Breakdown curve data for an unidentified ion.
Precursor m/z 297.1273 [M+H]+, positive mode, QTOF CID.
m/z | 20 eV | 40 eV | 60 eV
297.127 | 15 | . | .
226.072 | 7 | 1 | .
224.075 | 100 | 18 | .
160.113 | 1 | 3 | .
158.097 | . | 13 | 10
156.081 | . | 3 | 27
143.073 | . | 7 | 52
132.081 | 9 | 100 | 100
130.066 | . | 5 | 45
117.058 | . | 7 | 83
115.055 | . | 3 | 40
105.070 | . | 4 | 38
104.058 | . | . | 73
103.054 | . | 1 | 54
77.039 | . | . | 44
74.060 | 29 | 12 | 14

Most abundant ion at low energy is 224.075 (C11H14NO2S+); at high energy it is 132.081 (C9H10N+).
1. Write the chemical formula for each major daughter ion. 224.075 C11H14NO2S+, 158.097 C11H12N+, 156.081 C11H10N+, 143.073 C10H9N+, 132.081 C9H10N+, 130.066 C9H8N+, 117.058 C8H7N+, 115.055 C9H7+
2. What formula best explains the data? C14H20N2O3S
3. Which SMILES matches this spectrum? CC(=O)N(C)C(C)c1cccc(N2CCCS2(=O)=O)c1
